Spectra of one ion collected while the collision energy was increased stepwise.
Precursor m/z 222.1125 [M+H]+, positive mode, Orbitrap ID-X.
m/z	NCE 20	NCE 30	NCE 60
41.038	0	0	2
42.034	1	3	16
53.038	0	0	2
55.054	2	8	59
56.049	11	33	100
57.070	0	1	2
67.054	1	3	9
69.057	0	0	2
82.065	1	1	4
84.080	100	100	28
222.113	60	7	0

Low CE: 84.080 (C5H10N+) most intense. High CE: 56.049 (C3H6N+) most intense.
1. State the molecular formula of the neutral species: C12H15NO3
2. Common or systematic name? 4-(4-piperidinyloxy)benzoic acid
3. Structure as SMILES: O=C(O)c1ccc(OC2CCNCC2)cc1
